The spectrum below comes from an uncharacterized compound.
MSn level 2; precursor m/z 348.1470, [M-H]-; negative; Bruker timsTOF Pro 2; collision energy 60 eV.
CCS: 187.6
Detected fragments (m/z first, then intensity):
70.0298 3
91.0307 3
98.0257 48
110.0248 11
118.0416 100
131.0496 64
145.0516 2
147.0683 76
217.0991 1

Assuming [M-H]-, subtracting the adduct gives 348.1470 + 1.0073 = 349.1543 Da for the neutral.
Taking C19H19N5O2 from the 54 candidates at 10 ppm (+1.2 ppm error, RDBE 13).
So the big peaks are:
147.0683 C7H7N4-, loss of C12H11NO2
131.0496 C9H7O-, loss of C10H11N5O
118.0416 C6H4N3-, loss of C13H14N2O2
110.0248 C5H4NO2-, loss of C14H14N4
98.0257 C4H4NO2-, loss of C15H14N4
91.0307 C5H3N2-, loss of C14H15N3O2
70.0298 C3H4NO-, loss of C16H14N4O
Possible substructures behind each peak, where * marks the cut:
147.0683 *NCc1nc2cccnc2[nH]1
118.0416 *c1nc2cccnc2[nH]1
110.0248 *C(=O)C1CC(=O)N(*)C1
The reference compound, O=C(NCc1nc2cccnc2[nH]1)C1CC(=O)N(Cc2ccccc2)C1, has the formula C19H19N5O2.
